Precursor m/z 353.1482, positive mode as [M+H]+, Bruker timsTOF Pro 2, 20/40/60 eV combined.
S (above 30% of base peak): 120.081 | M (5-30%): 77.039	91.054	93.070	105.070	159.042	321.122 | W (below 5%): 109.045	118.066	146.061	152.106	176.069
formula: C18H19F3N2O2
name: 3-{[2-(methoxymethyl)phenyl]methyl}-1-{[3-(trifluoromethyl)phenyl]methyl}urea
smiles: COCc1ccccc1CNC(=O)NCc1cccc(C(F)(F)F)c1
